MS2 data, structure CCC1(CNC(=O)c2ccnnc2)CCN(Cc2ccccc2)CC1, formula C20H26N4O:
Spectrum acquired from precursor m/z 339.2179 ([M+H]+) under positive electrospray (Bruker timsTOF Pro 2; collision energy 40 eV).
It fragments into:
91.0544 100
123.1047 3
124.1125 6
199.0871 4
214.1603 7
